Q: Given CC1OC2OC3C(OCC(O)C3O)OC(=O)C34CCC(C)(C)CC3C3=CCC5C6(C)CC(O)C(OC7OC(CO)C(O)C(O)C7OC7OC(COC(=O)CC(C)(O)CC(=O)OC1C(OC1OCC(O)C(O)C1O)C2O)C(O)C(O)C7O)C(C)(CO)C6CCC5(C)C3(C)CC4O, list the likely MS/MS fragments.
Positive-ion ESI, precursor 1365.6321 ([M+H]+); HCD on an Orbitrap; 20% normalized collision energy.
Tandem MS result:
ions = {111.044: 73, 127.039: (73, "C6H7O3+"), 145.050: (71, "C6H9O4+"), 163.061: (67, "C6H11O5+"), 255.088: 35, 271.083: 80, 289.094: 100, 307.105: 72, 399.131: 64, 417.143: 40, 435.153: 47}
